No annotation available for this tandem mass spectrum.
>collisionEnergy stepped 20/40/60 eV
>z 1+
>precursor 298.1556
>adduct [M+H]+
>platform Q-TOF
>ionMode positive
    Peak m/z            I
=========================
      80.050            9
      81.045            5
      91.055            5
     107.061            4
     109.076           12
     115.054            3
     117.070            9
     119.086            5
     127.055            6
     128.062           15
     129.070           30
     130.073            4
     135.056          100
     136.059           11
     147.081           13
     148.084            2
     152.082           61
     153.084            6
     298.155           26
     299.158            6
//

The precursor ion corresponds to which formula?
C17H20N3O2+
What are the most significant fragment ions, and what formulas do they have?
152.082 C7H10N3O+, 147.081 C10H11O+, 135.056 C7H7N2O+, 129.070 C10H9+, 128.062 C10H8+
Formula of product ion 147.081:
C10H11O+
Going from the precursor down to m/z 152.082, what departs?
C10H10O
Molecular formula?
C17H19N3O2
What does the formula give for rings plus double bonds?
10
Which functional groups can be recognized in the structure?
amide, alcohol, benzene ring, pyrazole
Candidate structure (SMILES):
O=C(NC1c2ccccc2CCC1O)c1cnn2c1CCC2
Can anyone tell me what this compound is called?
rac-N-[(1R,2S)-2-hydroxy-1,2,3,4-tetrahydronaphthalen-1-yl]-4H,5H,6H-pyrrolo[1,2-b]pyrazole-3-carboxamide
